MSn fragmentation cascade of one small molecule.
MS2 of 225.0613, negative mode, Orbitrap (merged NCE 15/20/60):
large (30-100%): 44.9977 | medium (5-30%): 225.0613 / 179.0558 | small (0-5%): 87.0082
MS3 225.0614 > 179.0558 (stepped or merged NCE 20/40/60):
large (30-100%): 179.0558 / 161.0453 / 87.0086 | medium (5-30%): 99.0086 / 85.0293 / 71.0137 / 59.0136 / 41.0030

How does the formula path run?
C7H13O8- -(CH2O2)-> C6H11O6-
ADDUCT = [M+HCOO]-
FORMULA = C6H12O6
SMILES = OC1C(O)C(O)C(O)C(O)C1O
NAME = inositol
